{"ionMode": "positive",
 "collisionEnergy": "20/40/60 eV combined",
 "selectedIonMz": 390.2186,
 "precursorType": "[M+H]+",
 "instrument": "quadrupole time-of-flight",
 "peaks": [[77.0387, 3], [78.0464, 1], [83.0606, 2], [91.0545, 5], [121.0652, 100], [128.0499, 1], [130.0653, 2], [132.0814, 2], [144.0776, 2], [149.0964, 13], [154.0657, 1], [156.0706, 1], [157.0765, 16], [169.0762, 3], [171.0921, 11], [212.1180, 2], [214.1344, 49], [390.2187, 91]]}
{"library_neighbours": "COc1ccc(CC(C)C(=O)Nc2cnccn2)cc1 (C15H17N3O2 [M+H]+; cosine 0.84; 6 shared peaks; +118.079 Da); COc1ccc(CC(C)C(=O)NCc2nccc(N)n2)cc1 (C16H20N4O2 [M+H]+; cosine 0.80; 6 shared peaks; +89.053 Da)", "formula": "C24H27N3O2", "fragments": "214.1344 C13H16N3+; 171.0921 C11H11N2+; 157.0765 C10H9N2+; 149.0964 C10H13O+; 121.0652 C8H9O+", "diagnostic_ions": "121.0652 = methoxybenzyl, 91.0545 = benzyl/tropylium, 77.0387 = phenyl", "smiles": "COc1ccc(CC(C)C(=O)N2CCN(c3cncc4ccccc34)CC2)cc1"}
